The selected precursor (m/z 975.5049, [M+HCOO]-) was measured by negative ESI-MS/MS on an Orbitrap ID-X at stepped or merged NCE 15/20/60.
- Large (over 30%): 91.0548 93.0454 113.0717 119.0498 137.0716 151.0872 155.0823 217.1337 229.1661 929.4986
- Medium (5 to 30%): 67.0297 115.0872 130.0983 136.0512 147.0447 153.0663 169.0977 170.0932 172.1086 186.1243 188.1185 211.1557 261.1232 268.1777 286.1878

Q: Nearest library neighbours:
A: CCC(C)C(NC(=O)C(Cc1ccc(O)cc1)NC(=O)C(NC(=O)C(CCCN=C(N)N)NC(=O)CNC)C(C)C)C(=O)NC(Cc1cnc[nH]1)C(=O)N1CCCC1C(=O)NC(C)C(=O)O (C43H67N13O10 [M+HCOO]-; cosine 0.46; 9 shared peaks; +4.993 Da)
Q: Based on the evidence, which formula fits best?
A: C46H66N12O9
Q: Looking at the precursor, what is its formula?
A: C47H67N12O11-
Q: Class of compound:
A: Amino acids, peptides, and analogues
Q: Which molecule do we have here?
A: Angiotensin iii
Q: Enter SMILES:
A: CCC(C)C(NC(=O)C(Cc1ccc(O)cc1)NC(=O)C(NC(=O)C(N)CCCN=C(N)N)C(C)C)C(=O)NC(Cc1cnc[nH]1)C(=O)N1CCCC1C(=O)NC(Cc1ccccc1)C(=O)O
